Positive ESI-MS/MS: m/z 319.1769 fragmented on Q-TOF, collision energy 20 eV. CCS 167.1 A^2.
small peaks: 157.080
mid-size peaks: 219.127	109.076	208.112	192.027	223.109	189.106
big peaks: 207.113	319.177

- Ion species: [M+H]+
- Which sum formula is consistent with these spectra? C16H22N4O3
- Propose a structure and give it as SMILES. Cn1cc(C2OCCCC2C(=O)N2CC(=O)N(C3CC3)C2)cn1
